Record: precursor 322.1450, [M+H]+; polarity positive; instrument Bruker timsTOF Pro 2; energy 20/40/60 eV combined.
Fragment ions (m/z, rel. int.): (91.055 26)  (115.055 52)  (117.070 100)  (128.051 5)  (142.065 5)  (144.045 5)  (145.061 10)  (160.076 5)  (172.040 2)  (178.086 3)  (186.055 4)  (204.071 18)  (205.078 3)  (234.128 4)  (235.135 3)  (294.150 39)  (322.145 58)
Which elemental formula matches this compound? C20H19NO3. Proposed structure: COC(=O)c1ccc2c(c1)CCN2C(=O)C1(c2ccccc2)CC1. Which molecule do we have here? methyl 1-(1-phenylcyclopropanecarbonyl)-2,3-dihydro-1H-indole-5-carboxylate.
